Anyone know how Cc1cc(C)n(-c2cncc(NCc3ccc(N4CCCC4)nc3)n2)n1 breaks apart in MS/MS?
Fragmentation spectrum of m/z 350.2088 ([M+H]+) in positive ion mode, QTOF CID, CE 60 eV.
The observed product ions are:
161.108   100.0 (C10H13N2+)
160.100   5.1 (C10H12N2+)
149.107   9.8 (C9H13N2+)
147.092   5.6 (C9H11N2+)
144.081   4.6 (C10H10N+)
133.076   65.4 (C8H9N2+)
132.081   4.9 (C9H10N+)
132.068   4.7 (C8H8N2+)
119.063   12.1
118.065   7.5 (C8H8N+)
107.061   11.7 (C6H7N2+)
106.065   47.2
92.050   5.9 (C6H6N+)
Ion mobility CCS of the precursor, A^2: 184.3
